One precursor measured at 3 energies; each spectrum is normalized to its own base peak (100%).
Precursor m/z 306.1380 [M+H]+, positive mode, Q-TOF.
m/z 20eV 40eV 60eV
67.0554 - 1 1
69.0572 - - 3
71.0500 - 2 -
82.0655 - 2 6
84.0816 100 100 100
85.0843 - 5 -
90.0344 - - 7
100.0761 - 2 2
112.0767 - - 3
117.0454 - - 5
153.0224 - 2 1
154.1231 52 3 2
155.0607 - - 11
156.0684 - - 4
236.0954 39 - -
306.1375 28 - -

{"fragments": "236.0954 C12H15ClN3+; 155.0607 C10H7N2+; 154.1231 C9H16NO+; 84.0816 C5H10N+", "formula": "C16H20ClN3O", "name": "2-[(1-butanoylpiperidin-4-yl)amino]-6-chlorobenzonitrile", "smiles": "CCCC(=O)N1CCC(Nc2cccc(Cl)c2C#N)CC1"}
